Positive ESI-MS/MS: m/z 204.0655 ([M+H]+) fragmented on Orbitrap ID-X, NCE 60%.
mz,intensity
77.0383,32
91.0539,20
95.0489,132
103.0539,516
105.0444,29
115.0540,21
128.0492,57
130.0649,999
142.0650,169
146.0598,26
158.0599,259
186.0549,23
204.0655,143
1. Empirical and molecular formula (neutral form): C11H9NO3
2. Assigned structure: Cc1cccc2c(=O)c(C(=O)O)c[nH]c12
3. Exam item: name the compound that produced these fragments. 4-hydroxy-8-methylquinoline-3-carboxylic acid
